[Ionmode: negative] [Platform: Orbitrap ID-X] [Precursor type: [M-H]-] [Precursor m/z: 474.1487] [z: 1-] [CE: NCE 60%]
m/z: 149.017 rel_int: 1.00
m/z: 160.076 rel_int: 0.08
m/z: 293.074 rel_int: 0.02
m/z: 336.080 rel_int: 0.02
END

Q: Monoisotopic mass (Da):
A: 475.1566
Q: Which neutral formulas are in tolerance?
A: C24H27FNO6P (-0.1 ppm), C17H31ClFN3O7S (+0.9 ppm), C26H25N3O4S (-1.3 ppm), C15H28ClF2N7O4S (-4.3 ppm), C28H27Cl2N3 (-4.7 ppm); 150 CHNOPSFCl formulas within 5 ppm
Q: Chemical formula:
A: C26H25N3O4S
Q: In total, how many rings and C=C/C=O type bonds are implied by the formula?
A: 16
Q: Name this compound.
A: N-(1,3-BENZOTHIAZOL-2-YL)-4-(2,4-DIMETHOXYPHENYL)-2-METHYL-5-OXO-1,4,5,6,7,8-HEXAHYDROQUINOLINE-3-CARBOXAMIDE
Q: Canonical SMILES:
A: COc1ccc(C2C(C(=O)Nc3nc4ccccc4s3)=C(C)NC3=C2C(=O)CCC3)c(OC)c1
